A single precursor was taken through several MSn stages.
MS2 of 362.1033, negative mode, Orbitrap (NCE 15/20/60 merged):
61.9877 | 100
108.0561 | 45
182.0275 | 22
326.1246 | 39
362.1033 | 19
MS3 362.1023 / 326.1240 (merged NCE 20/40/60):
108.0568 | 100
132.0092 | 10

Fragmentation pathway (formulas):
C16H17ClN5O3-, minus ClH gives C16H16N5O3-
adduct: [M+Cl]-
formula: C16H17N5O3
smiles: C1CC1c1cn(C2CN(C(=O)Nc3ccc4c(c3)OCO4)C2)nn1
